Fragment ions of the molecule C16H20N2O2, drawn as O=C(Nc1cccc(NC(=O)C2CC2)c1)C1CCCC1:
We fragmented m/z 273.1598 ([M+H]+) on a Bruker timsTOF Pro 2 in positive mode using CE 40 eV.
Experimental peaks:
Major, > 30 %: [109.0769 [C6H9N2+]]
Moderate, 5–30 %: [92.0504 [C6H6N+] / 110.0608 [C6H8NO+] / 149.1079 [C9H13N2+] / 177.1031 [C10H13N2O+]]
Minor, ≤ 5 %: [69.0719 [C5H9+] / 135.0560 [C7H7N2O+] / 159.0926 [C10H11N2+] / 160.0762 [C10H10NO+] / 187.0868 [C11H11N2O+] / 205.1353 [C12H17N2O+] / 255.1509 [C16H19N2O+]]
